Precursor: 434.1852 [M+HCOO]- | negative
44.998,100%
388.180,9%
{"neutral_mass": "389.1863", "candidate_formulas": "C11H26ClF2N9O2 (+1.0 ppm), C18H32Cl2F3N (+1.6 ppm), C19H24FN5O3 (+1.7 ppm), C19H32FNO2S2 (+2.9 ppm); 37 CHNOPSFCl formulas within 5 ppm", "formula": "C19H24FN5O3", "smiles": "Cn1ccc(N2CCCC(NC(=O)NC(CO)Cc3ccc(F)cc3)C2=O)n1", "instrument": "Orbitrap ID-X", "collision_energy": "NCE 15/20/60 merged"}
